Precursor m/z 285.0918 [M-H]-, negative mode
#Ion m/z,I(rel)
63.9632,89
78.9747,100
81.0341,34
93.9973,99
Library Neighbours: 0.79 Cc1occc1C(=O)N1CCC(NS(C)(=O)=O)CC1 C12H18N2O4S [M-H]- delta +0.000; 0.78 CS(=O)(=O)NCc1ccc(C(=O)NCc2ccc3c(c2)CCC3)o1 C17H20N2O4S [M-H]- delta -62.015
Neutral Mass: 286.0987
Candidate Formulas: C12H18N2O4S (+1.2 ppm), C12H16ClFN4O (-2.1 ppm), C9H17ClF2N4O2 (-6.1 ppm); 43 CHNOPSFCl formulas within 10 ppm
Formula: C12H18N2O4S
Fragments: 93.9973 CH4NO2S-, 81.0341 C5H5O-, 78.9747 HNO2S-, 63.9632 O2S-
Groups: amide, sulfonamide, piperidine, furan
Smiles: CS(=O)(=O)NC1CCCN(C(=O)c2occc2C)C1
Instrument: Bruker timsTOF Pro 2
Collision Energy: 60 eV
Ccs: 164.6
